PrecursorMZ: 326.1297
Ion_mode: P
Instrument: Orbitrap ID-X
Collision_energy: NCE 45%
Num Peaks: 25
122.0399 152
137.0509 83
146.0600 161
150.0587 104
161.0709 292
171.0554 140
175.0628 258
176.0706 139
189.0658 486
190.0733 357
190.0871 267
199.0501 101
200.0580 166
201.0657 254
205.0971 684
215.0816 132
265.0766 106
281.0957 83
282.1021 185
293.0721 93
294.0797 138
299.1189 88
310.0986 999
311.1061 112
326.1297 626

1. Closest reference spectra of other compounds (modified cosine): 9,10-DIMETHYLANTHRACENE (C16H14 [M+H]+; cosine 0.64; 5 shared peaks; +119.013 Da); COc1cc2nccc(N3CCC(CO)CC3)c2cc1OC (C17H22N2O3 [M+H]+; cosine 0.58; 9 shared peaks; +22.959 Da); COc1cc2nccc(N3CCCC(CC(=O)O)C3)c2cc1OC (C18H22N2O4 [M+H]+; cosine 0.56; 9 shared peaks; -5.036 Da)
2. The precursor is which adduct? [M+H]+
3. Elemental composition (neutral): C18H16FN3O2
4. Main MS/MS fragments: 311.1061 C17H14FN3O2+, 310.0986 C17H13FN3O2+, 294.0797 C17H11FN2O2+, 265.0766 C16H10FN2O+, 215.0816 C12H11N2O2+, 201.0657 C11H9N2O2+, 200.0580 C11H8N2O2+, 171.0554 C10H7N2O+
5. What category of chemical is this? Benzenoids > Phenol ethers > Anisoles
6. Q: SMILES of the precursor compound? COc1cc2c(cc1OC)-c1[nH]nc(Nc3cccc(F)c3)c1C2
